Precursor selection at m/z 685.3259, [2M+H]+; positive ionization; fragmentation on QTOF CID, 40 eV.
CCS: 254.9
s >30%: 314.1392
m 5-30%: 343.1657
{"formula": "C19H22N2O4", "fragments": "343.1657 C19H23N2O4+; 314.1392 C18H20NO4+", "smiles": "COC(=O)C1CN(C(=O)C2CNC(=O)c3ccccc32)CC1C1CC1"}
